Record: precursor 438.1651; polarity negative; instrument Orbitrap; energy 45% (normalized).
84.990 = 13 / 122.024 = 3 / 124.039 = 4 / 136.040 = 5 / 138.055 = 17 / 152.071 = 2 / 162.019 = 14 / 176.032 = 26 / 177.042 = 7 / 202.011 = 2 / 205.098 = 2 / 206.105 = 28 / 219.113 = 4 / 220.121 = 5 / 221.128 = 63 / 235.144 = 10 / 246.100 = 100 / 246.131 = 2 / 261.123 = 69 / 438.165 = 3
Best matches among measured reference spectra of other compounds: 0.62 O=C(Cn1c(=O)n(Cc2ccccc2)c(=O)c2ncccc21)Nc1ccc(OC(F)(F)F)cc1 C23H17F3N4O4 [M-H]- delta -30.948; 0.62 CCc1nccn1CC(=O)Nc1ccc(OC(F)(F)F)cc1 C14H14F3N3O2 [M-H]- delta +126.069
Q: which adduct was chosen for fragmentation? [M-H]-
Formulas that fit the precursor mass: C14H24F3N9O2S (-0.5 ppm), C21H24F3N3O4 (+1.1 ppm), C24H23F6N (-2.5 ppm); 88 CHNOPSFCl formulas within 5 ppm
Molecular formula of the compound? C21H24F3N3O4
Proposed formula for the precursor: C21H23F3N3O4-
Anyone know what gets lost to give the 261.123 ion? C7H6F3NO
Substructures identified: amide, methoxy, tertiary amine, benzene ring, pyridine, piperidine, trifluoromethyl
Propose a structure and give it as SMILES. O(C)c1cn(CC(=O)Nc2ccc(OC(F)(F)F)cc2)c(CN2CCCCC2)cc1=O
